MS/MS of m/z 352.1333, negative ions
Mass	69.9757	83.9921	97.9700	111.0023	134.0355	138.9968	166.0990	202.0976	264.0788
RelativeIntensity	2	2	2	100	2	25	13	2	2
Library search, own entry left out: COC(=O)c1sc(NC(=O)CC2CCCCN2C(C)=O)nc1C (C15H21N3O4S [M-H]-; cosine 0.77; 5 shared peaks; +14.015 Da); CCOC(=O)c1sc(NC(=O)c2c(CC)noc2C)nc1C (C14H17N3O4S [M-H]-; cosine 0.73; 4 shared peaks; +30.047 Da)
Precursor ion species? [M-H]-
Calculate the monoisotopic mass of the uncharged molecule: 353.1409
Predicted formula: C16H23N3O4S
Annotation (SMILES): CCOC(=O)c1sc(NC(=O)C(NC(C)=O)C2CCCC2)nc1C
Which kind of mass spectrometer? Bruker timsTOF Pro 2
Energy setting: 60 eV
Collision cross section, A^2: 192.6
